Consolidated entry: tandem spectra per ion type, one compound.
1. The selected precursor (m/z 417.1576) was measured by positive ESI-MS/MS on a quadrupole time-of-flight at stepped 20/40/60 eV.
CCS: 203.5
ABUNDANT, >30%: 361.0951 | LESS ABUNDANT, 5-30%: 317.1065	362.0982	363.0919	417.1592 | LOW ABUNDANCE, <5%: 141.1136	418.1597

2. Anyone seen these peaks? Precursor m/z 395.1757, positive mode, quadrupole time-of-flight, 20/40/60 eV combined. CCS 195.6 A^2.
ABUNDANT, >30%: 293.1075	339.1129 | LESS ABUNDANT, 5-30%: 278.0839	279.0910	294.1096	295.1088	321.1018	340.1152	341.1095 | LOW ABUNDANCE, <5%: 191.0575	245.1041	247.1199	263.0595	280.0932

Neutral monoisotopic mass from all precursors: 394.1684 from 417.1576 as [M+Na]+; 394.1684 from 395.1757 as [M+H]+.
- Which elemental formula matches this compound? C18H26N4O4S
- Assigned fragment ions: from the [M+Na]+ precursor, 361.0951 C14H18N4NaO4S+; 317.1065 C15H17N4O2S+
- Give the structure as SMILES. O=c1c2c(SCC(=O)OC(C)(C)C)nc(C(C)(C)C)nc2n(C)c(=O)n1C
